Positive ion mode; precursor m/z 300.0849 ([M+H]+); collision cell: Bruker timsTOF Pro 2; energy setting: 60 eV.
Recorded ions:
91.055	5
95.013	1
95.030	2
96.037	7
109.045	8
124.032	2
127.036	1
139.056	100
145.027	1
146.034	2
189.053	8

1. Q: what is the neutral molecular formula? C14H12F3NO3
2. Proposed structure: c1(OC)ccc(C(NC(=O)c2ccco2)C(F)(F)F)cc1
